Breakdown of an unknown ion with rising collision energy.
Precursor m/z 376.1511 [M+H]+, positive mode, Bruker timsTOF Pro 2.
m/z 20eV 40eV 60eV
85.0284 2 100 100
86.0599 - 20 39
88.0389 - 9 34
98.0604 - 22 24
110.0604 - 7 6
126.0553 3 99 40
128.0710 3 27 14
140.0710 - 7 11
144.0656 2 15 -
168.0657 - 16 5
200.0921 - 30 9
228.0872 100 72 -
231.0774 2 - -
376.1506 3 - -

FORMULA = C18H21N3O6
SMILES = COc1ccc(-c2noc(CCC(=O)N3CCOC(CC(=O)O)C3)n2)cc1
